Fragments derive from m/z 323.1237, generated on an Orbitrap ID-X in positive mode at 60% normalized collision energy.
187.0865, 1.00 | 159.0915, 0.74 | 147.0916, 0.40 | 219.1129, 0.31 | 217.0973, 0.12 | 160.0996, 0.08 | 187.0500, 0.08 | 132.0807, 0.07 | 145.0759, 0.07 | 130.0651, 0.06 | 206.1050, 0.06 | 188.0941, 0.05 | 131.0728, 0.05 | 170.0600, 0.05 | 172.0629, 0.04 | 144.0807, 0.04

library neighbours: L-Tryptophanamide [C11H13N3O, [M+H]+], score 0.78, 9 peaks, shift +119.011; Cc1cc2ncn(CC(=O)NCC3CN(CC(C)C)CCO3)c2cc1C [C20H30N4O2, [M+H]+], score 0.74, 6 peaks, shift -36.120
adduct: [M+H]+
neutral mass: 322.1165
formula: C15H18N2O6
groups: carboxylic acid; amide; methoxy; carbamate; benzene ring
smiles: COC(=O)N1CCCc2cc(NC(=O)COCC(=O)O)ccc21
